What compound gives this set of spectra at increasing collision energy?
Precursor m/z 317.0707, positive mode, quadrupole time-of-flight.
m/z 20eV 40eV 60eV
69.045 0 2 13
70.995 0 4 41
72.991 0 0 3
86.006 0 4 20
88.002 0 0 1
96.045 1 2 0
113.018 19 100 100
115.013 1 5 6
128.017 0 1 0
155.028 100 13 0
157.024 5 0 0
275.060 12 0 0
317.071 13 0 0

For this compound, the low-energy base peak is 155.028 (C6H7N2OS+) and the high-energy base peak is 113.018 (C4H5N2S+).
Q: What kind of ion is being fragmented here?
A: [M+H]+
Q: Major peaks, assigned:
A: 275.060 C12H11N4O2S+; 155.028 C6H7N2OS+; 113.018 C4H5N2S+; 86.006 C3H4NS+
Q: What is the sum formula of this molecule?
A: C14H12N4O3S
Q: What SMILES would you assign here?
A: CC(=O)Nc1nc(Cn2c(-c3ccccc3)noc2=O)cs1
Q: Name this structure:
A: N-{4-[(5-oxo-3-phenyl-4,5-dihydro-1,2,4-oxadiazol-4-yl)methyl]-1,3-thiazol-2-yl}acetamide
